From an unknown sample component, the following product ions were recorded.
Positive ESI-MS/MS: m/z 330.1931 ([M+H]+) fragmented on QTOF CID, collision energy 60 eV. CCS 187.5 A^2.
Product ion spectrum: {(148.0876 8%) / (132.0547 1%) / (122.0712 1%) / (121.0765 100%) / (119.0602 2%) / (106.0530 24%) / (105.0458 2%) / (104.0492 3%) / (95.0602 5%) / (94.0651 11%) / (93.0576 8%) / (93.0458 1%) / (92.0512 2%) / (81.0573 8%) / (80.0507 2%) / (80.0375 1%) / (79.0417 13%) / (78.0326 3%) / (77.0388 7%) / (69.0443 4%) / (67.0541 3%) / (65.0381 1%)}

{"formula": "C17H23N5O2", "smiles": "CN(C)c1ccnc(C(=O)NC2CC(Cn3ccnc3)CC2O)c1"}
